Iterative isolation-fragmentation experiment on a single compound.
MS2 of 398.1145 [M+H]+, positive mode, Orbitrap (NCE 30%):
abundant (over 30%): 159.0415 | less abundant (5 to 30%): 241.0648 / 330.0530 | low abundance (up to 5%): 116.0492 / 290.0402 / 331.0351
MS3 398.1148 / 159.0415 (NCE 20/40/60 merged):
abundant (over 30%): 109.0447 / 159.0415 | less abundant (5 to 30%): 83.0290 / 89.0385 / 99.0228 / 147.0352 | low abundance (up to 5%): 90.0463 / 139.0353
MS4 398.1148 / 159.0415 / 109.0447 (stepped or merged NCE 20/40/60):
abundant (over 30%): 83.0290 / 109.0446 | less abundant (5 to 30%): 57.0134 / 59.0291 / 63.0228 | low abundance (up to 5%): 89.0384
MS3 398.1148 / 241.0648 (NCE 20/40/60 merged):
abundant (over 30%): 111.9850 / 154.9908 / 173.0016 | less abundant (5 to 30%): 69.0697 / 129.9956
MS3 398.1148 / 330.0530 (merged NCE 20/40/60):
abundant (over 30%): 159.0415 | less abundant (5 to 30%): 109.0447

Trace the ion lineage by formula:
C18H19F3N3O2S+, minus C10H13N3O2S gives C8H6F3+, minus CF2 gives C7H6F+
C18H19F3N3O2S+, minus C5H8 gives C13H11F3N3O2S+
{"formula": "C18H18F3N3O2S", "smiles": "O=C(NCc1cccc(C(F)(F)F)c1)c1csc(C(=O)NC2CCCC2)n1", "name": "N2-CYCLOPENTYL-N4-{[3-(TRIFLUOROMETHYL)PHENYL]METHYL}-1,3-THIAZOLE-2,4-DICARBOXAMIDE"}
